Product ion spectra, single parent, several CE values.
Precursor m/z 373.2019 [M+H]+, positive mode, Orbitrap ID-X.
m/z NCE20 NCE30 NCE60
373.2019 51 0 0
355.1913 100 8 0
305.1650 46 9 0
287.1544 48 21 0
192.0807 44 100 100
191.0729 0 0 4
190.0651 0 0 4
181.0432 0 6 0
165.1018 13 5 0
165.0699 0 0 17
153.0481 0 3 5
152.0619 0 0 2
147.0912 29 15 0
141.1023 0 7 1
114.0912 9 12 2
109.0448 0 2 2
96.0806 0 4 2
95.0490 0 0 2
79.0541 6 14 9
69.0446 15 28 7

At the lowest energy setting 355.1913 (C23H23N4+) is the base peak; at the highest, 192.0807 (C14H10N+) is.
Note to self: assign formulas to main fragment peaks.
355.1913 C23H23N4+, 305.1650 C20H21N2O+, 287.1544 C20H19N2+, 192.0807 C14H10N+, 165.1018 C9H13N2O+, 165.0699 C13H9+, 147.0912 C9H11N2+, 114.0912 C6H12NO+
So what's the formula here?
C23H24N4O
Tentative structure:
N#Cc1ccccc1-c1ccc(CNC2CC(Cn3cccn3)CC2O)cc1
